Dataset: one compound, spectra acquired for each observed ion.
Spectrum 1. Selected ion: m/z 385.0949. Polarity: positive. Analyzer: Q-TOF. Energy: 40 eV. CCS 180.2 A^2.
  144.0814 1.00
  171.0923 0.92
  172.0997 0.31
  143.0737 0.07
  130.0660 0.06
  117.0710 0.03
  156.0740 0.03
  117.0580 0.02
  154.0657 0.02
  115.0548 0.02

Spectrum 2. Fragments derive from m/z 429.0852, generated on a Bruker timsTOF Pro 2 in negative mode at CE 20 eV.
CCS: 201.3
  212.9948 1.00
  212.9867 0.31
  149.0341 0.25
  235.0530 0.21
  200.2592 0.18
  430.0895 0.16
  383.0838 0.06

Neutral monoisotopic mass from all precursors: 384.0876 from 385.0949 as [M+H]+; 384.0870 from 429.0852 as [M+HCOO]-.
Chemical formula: C16H15F3N4O2S. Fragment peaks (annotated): from the [M+HCOO]- precursor, 212.9948 C5H4F3N2O2S-; 149.0341 C5H4F3N2-. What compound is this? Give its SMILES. Cn1cc(S(=O)(=O)N2CCn3c(cc4ccccc43)C2)c(C(F)(F)F)n1. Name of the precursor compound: 1-methyl-4-{1H,2H,3H,4H-pyrazino[1,2-a]indole-2-sulfonyl}-3-(trifluoromethyl)-1H-pyrazole.
